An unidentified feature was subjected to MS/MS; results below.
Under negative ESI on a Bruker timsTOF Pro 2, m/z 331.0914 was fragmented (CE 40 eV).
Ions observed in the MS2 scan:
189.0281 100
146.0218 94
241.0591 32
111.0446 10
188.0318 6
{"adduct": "[M-H]-", "formula": "C14H15F3N2O4", "smiles": "O=C(O)CC1(NC(=O)c2cncc(C(F)(F)F)c2)CCOCC1"}
